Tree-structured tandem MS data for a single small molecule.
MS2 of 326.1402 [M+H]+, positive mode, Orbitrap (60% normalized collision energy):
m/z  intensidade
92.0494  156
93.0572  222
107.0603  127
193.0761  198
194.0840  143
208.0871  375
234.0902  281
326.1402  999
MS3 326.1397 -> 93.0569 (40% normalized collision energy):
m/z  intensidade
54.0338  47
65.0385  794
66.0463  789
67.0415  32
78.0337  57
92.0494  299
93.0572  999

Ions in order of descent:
C20H16N5+ -(C14H9N4)-> C6H7N+
- Assigned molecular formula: C20H15N5
- Compound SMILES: c1cc(Nc2nc3ccccc3[nH]2)cc(-c2nc3ccccc3[nH]2)c1
